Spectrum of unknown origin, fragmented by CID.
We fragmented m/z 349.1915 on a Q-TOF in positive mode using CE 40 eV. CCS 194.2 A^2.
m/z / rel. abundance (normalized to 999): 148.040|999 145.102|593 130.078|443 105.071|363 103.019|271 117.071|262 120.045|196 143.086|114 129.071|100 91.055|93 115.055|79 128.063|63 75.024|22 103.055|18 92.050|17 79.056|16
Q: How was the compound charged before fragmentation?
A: [M+H]+
Q: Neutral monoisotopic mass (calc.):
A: 348.1838
Q: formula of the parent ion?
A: C22H25N2O2+
Q: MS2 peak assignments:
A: 148.040 C8H6NO2+, 145.102 C11H13+, 143.086 C11H11+, 130.078 C10H10+, 120.045 C7H6NO+, 117.071 C9H9+, 105.071 C8H9+, 103.019 C7H3O+
Q: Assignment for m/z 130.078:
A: C10H10+
Q: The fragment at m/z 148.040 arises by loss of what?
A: C14H19N
Q: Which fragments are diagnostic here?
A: 91.055 = benzyl/tropylium
Q: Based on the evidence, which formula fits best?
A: C22H24N2O2
Q: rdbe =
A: 12
Q: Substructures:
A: amide; benzene ring
Q: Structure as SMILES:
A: Cc1ccccc1C1CC(N(C(=O)c2ccc(C(N)=O)cc2)C2CC2)C1
Q: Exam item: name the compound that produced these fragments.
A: N1-cyclopropyl-N1-[3-(2-methylphenyl)cyclobutyl]benzene-1,4-dicarboxamide
